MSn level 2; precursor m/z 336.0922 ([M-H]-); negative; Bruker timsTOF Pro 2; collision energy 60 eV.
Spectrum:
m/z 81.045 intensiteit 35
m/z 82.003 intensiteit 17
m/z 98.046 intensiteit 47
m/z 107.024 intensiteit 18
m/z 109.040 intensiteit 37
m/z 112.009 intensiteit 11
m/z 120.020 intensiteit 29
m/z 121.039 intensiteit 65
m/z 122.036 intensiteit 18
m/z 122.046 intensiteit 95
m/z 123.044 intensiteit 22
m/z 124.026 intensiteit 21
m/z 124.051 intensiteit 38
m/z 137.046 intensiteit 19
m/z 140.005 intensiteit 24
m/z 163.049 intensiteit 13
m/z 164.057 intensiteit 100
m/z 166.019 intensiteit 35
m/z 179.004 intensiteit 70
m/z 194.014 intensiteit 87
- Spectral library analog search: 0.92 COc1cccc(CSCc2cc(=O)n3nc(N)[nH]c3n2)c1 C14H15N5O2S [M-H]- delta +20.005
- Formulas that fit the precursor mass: C17H15N5OS (-0.8 ppm), C11H17ClF5N3O (+4.3 ppm), C12H21FN3O3PS (-9.1 ppm); 72 CHNOPSFCl formulas within 10 ppm
- what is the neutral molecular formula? C17H15N5OS
- Report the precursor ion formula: C17H14N5OS-
- What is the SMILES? Nc1nn2c(=O)cc(CSCc3cccc4ccccc34)nc2[nH]1
